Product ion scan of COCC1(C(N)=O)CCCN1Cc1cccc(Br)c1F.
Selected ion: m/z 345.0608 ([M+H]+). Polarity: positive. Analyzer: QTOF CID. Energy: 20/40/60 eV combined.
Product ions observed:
345.061 22 C14H19BrFN2O2+
313.035 9 C13H15BrFN2O+
300.040 82 C13H16BrFNO+
186.956 100 C7H5BrF+
108.038 15 C7H5F+
107.030 5 C7H4F+
